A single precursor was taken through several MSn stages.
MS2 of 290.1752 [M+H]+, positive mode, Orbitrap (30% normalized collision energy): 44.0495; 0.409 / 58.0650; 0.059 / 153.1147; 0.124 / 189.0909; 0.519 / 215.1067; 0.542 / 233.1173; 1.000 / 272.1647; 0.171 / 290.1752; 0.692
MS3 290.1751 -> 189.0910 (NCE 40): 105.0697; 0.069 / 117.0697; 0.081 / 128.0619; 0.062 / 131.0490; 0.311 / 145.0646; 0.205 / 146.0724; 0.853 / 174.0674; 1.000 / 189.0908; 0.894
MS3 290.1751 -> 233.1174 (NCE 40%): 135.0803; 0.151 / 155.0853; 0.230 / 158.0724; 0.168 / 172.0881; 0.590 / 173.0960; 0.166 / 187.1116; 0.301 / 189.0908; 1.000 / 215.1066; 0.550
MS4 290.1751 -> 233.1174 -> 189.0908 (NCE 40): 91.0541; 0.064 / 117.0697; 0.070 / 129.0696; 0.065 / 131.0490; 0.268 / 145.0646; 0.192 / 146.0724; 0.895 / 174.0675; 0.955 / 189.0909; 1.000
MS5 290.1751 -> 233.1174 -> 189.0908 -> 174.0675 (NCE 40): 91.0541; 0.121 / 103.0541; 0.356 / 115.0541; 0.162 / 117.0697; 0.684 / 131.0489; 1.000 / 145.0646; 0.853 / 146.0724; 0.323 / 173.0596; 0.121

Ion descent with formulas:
C17H24NO3+ -(C5H11NO)-> C12H13O2+
C17H24NO3+ -(C3H7N)-> C14H17O3+ -(C2H4O)-> C12H13O2+ -(CH3)-> C11H10O2+
formula: C17H23NO3
np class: Alkaloids > Tyrosine alkaloids
name: Lycoramine
smiles: O1c2c(OC)ccc3c2C2(CCC(O)CC12)CCN(C)C3
main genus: Lycoris
